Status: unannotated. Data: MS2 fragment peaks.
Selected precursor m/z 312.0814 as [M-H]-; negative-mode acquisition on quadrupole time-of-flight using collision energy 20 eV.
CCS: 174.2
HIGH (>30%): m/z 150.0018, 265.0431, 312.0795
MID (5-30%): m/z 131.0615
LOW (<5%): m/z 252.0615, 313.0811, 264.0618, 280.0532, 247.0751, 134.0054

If [M-H]- is correct, the neutral compound is 312.0814 + 1.0073 = 313.0887 Da.
Taking C16H15N3O2S from the 52 candidates at 10 ppm (+0.6 ppm error, RDBE 11).
Interpretation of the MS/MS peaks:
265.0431 C15H9N2OS-, loss of CH5NO
150.0018 C7H4NOS-, loss of C9H10N2O
131.0615 C8H7N2-, loss of C8H7NO2S
With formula C16H15N3O2S, the structure that explains the spectrum is CONC(=O)c1ccccc1SCc1cn2ccccc2n1.
